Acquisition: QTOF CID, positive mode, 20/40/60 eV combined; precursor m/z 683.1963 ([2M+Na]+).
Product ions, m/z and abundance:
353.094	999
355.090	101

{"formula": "C17H18N2O3S"}
